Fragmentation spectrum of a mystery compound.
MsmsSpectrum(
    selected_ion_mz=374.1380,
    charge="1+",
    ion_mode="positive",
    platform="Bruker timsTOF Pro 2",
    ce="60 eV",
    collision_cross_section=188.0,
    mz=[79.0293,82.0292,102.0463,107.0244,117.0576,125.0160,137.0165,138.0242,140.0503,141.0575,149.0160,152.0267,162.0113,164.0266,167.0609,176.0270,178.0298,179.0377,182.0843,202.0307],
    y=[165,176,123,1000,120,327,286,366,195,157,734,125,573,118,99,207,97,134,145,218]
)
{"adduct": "[M+H]+", "neutral_mass": "373.1306", "precursor_ion": "C18H21ClN5O2+", "formula": "C18H20ClN5O2", "rdbe": "11", "groups": "tertiary amine; aniline nitrogen; benzene ring; morpholine; pyrimidine; aryl chloride", "smiles": "Cc1noc2ncnc(NCC(c3cccc(Cl)c3)N3CCOCC3)c12"}
